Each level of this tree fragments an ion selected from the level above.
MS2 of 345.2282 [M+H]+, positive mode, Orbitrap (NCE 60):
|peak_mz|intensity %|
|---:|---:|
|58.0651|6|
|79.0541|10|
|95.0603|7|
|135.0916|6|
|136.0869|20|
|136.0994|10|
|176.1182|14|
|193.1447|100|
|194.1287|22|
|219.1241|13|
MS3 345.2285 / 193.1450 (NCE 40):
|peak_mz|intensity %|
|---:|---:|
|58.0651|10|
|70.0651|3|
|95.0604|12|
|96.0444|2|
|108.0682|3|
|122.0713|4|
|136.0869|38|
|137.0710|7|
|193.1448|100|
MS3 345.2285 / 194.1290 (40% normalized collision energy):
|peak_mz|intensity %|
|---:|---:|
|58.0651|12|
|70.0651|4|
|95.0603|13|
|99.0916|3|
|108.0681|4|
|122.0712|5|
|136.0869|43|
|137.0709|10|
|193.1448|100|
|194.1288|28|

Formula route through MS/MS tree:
C19H29N4O2+, minus C9H12O2 gives C10H17N4+
Question: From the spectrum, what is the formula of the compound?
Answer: C19H28N4O2
Question: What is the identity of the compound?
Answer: rac-(1R,2S)-N-[4-(4-methylpiperazin-1-yl)pyridin-2-yl]-2-(oxan-4-yl)cyclopropane-1-carboxamide
Question: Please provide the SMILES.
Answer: CN1CCN(c2ccnc(NC(=O)C3CC3C3CCOCC3)c2)CC1
